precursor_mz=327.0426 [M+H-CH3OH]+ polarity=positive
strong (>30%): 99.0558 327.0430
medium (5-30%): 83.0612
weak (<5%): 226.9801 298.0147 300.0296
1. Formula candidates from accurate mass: C11H15N6O4PS (+0.6 ppm), C12H14F4N2O4S (+1.4 ppm), C23H9F3O (+2.8 ppm), C8H17Cl2N8O2P (+7.3 ppm); 147 CHNOPSFCl formulas within 10 ppm
2. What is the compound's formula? C12H14F4N2O4S
3. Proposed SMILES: COCCN(CC(N)=O)S(=O)(=O)c1ccc(F)c(C(F)(F)F)c1
4. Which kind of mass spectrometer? Bruker timsTOF Pro 2
5. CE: 20 eV
6. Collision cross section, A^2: 167.9
